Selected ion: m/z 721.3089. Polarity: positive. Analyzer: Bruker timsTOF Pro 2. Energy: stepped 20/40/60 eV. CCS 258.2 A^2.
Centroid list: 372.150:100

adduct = [2M+Na]+
formula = C18H21F2N3O2
rdbe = 9
